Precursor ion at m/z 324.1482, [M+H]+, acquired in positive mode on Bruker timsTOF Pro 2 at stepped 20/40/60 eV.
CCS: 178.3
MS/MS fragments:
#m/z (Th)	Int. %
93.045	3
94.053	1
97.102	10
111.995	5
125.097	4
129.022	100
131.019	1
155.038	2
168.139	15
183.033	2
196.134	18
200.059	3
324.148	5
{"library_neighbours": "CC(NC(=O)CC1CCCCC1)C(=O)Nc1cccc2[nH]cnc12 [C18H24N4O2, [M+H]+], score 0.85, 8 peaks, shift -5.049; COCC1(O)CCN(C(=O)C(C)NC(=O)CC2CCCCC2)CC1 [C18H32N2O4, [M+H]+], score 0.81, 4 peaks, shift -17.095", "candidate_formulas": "C16H22ClN3O2 (+2.7 ppm), C14H18FN5O3 (+4.8 ppm), C11H19F6N3O (-7.1 ppm); 36 CHNOPSFCl formulas within 10 ppm", "formula": "C16H22ClN3O2", "precursor_ion": "C16H23ClN3O2+", "fragments": "196.134 C11H18NO2+, 168.139 C10H18NO+, 129.022 C5H6ClN2+, 111.995 C5H3ClN+, 97.102 C7H13+", "smiles": "CC(NC(=O)CC1CCCCC1)C(=O)Nc1ncccc1Cl", "name": "N-(3-chloropyridin-2-yl)-2-(2-cyclohexylacetamido)propanamide"}
